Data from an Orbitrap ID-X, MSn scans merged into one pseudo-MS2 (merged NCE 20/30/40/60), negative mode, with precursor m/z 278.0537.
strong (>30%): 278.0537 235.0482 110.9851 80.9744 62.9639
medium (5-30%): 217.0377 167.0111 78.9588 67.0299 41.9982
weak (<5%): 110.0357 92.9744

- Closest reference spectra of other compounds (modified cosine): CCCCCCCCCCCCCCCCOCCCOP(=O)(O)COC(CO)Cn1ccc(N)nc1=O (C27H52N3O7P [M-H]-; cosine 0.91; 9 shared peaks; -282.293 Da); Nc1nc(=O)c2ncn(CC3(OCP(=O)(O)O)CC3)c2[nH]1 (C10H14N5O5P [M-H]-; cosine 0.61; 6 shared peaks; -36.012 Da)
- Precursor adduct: [M-H]-
- Neutral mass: 279.0620
- Formula: C8H14N3O6P
- Can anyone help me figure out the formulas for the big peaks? 235.0482 C7H12N2O5P-, 110.9851 CH4O4P-, 62.9639 O2P-
- To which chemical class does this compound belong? Organoheterocyclic compounds > Diazines > Pyrimidines and pyrimidine derivatives
- Compound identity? Cidofovir
- Output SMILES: Nc1ccn(CC(CO)OCP(=O)(O)O)c(=O)n1
